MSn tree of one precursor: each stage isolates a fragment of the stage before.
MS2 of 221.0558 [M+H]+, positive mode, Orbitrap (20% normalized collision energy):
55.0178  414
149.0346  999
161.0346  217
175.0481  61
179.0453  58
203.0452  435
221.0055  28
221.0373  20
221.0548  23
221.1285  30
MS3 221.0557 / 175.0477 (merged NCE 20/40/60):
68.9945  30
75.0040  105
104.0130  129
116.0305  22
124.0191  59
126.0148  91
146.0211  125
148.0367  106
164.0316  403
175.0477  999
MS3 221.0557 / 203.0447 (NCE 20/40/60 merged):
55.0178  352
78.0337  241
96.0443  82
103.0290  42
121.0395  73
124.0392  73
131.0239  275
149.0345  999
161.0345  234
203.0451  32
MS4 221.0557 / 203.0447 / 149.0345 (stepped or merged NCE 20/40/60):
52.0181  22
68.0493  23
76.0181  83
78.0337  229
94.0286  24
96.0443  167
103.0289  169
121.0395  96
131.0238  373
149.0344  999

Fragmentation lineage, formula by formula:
C10H9N2O4+, minus H2O gives C10H7N2O3+, minus C3H2O gives C7H5N2O2+
Q: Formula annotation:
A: C10H8N2O4
Q: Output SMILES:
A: O=C(O)CCN1C(=O)c2cccnc2C1=O
